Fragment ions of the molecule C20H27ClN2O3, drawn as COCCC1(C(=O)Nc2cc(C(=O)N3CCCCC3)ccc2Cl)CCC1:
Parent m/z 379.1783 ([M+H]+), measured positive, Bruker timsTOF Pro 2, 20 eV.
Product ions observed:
79.0545;0.025 81.0702;0.284
83.0858;0.039 113.0965;0.671
141.0916;1.000 253.1110;0.081
347.1530;0.130 379.1781;0.107
CCS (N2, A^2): 193.1
